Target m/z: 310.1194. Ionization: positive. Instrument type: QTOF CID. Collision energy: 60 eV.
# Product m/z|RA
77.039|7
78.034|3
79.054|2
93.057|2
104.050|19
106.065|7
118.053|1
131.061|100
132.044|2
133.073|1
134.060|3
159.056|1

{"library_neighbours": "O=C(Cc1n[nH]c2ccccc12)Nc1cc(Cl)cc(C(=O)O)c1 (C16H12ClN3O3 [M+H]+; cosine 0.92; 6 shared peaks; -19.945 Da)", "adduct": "[M+H]+", "candidate_formulas": "C17H15N3O3 (+2.5 ppm), C9H20ClN7OS (-5.6 ppm), C10H12FN9O2 (+7.5 ppm); 40 CHNOPSFCl formulas within 10 ppm", "formula": "C17H15N3O3", "smiles": "c1cc(NC(=O)Cc2c[nH]c3ncccc23)cc(C)c1C(=O)O"}
